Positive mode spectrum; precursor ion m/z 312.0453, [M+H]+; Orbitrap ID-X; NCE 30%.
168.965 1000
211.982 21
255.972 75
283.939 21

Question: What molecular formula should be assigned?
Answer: C11H14BrN5O
Question: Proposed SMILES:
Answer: Cn1nnc(C(O)CNCc2ccc(Br)cc2)n1
